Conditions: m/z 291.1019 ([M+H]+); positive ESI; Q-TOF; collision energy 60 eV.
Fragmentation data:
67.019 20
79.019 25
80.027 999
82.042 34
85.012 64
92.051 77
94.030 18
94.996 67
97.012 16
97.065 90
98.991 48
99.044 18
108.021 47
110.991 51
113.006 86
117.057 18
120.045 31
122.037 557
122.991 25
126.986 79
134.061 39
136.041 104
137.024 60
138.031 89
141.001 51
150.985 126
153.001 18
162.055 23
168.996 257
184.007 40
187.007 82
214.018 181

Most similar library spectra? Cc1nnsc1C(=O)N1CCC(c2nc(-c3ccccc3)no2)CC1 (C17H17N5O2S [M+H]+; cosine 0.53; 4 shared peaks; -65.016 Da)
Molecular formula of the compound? C11H18N2O5S
Product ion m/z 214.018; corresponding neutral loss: C3H11NO
In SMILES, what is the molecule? COC(=O)c1c(C)oc(C)c1S(=O)(=O)NCCCN
